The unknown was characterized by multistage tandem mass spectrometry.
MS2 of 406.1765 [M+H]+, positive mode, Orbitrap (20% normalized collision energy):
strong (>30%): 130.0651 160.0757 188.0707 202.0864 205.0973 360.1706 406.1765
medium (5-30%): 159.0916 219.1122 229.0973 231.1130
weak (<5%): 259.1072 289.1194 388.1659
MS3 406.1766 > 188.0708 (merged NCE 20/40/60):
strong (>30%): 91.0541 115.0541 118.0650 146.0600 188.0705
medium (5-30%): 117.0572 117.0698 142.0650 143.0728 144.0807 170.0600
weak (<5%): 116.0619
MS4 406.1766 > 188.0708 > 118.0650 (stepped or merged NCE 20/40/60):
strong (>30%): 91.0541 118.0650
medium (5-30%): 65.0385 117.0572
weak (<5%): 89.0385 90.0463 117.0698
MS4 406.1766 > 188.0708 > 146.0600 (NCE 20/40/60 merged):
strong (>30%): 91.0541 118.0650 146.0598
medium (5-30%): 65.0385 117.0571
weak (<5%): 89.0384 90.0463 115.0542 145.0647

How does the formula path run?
C23H24N3O4+ -(C12H14N2O2)-> C11H10NO2+ -(C3H2O2)-> C8H8N+
C23H24N3O4+ -(C12H14N2O2)-> C11H10NO2+ -(C2H2O)-> C9H8NO+
- Empirical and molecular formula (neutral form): C23H23N3O4
- Into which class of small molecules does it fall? Carboxylic acids and derivatives
- SMILES: COc1ccc2c(ccn2CCC(=O)NC(Cc2c[nH]c3ccccc23)C(=O)O)c1
